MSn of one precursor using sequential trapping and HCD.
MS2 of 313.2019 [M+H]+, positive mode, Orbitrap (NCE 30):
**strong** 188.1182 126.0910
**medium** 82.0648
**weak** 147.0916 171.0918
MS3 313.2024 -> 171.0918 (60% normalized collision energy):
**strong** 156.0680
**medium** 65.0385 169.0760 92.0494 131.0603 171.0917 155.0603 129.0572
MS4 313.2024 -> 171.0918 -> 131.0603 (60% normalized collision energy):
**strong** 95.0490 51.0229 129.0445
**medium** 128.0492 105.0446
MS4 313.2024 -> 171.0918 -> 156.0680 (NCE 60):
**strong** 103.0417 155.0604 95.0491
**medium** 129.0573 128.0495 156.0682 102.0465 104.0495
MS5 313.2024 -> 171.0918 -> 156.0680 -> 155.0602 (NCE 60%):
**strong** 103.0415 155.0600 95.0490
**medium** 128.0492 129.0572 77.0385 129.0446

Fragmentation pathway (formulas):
C18H25N4O+ -(C7H14N2O)-> C11H11N2+ -(C3H4)-> C8H7N2+
C18H25N4O+ -(C7H14N2O)-> C11H11N2+ -(CH3)-> C10H8N2+ -(H)-> C10H7N2+
- Assigned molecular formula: C18H24N4O
- Please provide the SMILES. Cc1cc(C)n(-c2ccccc2NC(=O)CCC2CCNC2)n1
